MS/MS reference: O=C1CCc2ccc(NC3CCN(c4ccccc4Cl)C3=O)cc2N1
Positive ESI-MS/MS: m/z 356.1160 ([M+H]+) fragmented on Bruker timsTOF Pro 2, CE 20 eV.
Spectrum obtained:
| m/z | rel. int. | ion |
|---|---|---|
| 140.0268 | 73 | C7H7ClN+ |
| 162.0792 | 9 |  |
| 189.1028 | 100 | C11H13N2O+ |
| 194.0378 | 2 | C10H9ClNO+ |
| 201.0669 | 2 |  |
| 229.0981 | 6 |  |
| 338.1060 | 4 | C19H17ClN3O+ |
| 356.1168 | 49 | C19H19ClN3O2+ |
